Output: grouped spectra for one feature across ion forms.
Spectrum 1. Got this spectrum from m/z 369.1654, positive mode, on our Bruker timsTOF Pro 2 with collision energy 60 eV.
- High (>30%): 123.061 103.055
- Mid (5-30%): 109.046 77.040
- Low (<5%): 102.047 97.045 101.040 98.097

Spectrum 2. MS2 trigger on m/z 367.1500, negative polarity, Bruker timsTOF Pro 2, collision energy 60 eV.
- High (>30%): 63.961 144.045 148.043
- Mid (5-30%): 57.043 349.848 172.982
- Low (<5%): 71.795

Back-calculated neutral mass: 368.1581 from 369.1654 as [M+H]+; 368.1573 from 367.1500 as [M-H]-.
Elemental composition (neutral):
C18H25FN2O3S
Determine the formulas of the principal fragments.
from the [M-H]- precursor, 148.043 C5H10NO2S-; 144.045 C9H6NO-; 63.961 O2S-
Structure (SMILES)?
CC(CC(=O)N1CC(S(=O)(=O)NC2CCCC2)C1)c1ccccc1F
